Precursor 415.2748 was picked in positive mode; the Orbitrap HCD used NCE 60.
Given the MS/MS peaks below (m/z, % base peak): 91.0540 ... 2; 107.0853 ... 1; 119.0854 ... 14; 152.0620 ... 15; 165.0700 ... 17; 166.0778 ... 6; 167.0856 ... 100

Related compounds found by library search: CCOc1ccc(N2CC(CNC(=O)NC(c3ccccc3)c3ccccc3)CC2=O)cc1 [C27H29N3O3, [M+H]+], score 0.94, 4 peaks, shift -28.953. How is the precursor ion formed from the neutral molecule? [M+H]+. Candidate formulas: C17H39FN4O4S (-0.2 ppm), C22H39ClF4 (-0.3 ppm), C28H34N2O (+1.0 ppm), C16H38N4O8 (-3.5 ppm), C23H34F4N2 (+4.1 ppm); 26 CHNOPSFCl formulas within 5 ppm. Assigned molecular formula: C28H34N2O. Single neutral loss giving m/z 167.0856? C15H24N2O. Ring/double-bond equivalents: 13. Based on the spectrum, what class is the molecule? Benzene and substituted derivatives / Diphenylmethanes. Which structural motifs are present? tertiary amine; benzene ring; piperazine. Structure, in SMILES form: c1ccc(CCCN2CCN(CCOC(c3ccccc3)c3ccccc3)CC2)cc1.
